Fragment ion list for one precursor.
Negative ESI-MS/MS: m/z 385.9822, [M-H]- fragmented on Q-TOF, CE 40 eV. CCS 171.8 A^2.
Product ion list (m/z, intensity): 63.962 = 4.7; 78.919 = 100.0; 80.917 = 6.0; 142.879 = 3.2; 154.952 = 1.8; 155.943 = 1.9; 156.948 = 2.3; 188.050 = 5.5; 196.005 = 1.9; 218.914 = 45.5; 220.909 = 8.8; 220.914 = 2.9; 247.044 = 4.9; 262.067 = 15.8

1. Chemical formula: C13H14BrN3O4S
2. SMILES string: C(=O)(O)c1ccc(Br)c(S(=O)(=O)Nc2c(C)nn(C)c2C)c1
